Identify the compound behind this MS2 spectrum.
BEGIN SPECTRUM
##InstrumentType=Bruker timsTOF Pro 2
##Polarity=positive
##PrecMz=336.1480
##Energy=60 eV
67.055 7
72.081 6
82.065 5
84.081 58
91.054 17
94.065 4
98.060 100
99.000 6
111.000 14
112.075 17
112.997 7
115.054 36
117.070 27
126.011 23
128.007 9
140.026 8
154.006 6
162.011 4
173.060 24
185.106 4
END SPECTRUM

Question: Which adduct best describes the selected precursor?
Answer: [M+H]+
Question: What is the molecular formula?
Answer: C17H22ClN3O2
Question: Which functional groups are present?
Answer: amide; urea; benzene ring; piperidine; pyrrolidine; aryl chloride
Question: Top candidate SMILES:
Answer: O=C(Nc1cccc(Cl)c1)C1CCCN(C(=O)N2CCCC2)C1
